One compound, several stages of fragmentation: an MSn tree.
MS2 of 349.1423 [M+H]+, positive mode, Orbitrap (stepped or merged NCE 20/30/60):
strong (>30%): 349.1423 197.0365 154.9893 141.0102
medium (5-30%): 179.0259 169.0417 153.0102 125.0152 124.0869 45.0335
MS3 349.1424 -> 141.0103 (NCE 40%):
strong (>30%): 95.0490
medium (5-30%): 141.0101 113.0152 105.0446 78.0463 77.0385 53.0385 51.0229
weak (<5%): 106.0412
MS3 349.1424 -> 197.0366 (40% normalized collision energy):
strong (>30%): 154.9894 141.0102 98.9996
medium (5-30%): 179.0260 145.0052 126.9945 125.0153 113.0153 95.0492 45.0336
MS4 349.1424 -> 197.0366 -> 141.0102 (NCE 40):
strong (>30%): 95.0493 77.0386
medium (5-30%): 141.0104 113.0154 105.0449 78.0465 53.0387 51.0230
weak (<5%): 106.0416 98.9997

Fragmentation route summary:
C17H22ClN4O2+ -(C10H16N4O)-> C7H6ClO+
C17H22ClN4O2+ -(C7H12N4)-> C10H10ClO2+ -(C3H4O)-> C7H6ClO+
1. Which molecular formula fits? C17H21ClN4O2
2. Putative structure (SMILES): CCCOc1ccc(Cl)cc1C(=O)N1CC(n2nc(C)nc2C)C1
